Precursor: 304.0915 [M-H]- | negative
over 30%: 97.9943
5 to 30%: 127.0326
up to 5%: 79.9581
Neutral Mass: 305.0998
Formula: C15H16FN3OS
Fragments: 127.0326 C5H7N2S-, 97.9943 C3H2N2S-
Name: 3-(5-ethyl-1,3-thiazol-2-yl)-1-(5-fluoro-2,3-dihydro-1H-inden-1-yl)urea
Smiles: CCc1cnc(NC(=O)NC2CCc3cc(F)ccc32)s1
Instrument: Bruker timsTOF Pro 2
Collision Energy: 60 eV
Ccs: 197.9
